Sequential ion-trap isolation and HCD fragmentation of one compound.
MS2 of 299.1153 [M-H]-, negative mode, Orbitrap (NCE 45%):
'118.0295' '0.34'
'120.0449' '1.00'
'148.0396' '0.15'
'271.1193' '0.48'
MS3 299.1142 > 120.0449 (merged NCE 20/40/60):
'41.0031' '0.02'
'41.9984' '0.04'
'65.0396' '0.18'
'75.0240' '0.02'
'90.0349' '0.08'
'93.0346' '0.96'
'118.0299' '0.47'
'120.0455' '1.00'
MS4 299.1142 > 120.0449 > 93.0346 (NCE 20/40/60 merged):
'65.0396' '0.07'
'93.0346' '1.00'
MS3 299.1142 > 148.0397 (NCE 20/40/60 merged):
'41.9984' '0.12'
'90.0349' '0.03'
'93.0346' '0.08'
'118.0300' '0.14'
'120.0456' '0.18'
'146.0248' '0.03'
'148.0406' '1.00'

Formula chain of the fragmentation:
C15H15N4O3- -(C8H9N3O2)-> C7H6NO- -(CHN)-> C6H5O-
C15H15N4O3- -(C7H9N3O)-> C8H6NO2-
FORMULA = C15H16N4O3
SMILES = CC(C)n1cc(NC(=O)c2ccc3c(c2)NC(=O)CO3)cn1
